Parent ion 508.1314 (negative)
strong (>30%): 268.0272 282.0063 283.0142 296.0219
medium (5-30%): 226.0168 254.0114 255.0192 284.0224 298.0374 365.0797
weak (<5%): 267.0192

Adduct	[M+Cl]-
Formula	C23H25ClFN5O3
Fragments	365.0797 C19H14ClN4O2-; 282.0063 C14H5ClN3O2-
Rdbe	13
Class	Organic acids and derivatives > Carboxylic acids and derivatives > Amino acids, peptides, and analogues
Groups	amide; methoxy; tertiary amine; aniline nitrogen; benzene ring; piperidine; pyrimidine
Smiles	CNC(=O)CN1CCC(Oc2cc3c(Nc4cccc(Cl)c4F)ncnc3cc2OC)CC1
Name	Sapitinib
Instrument	Orbitrap ID-X
Collision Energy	NCE 60%
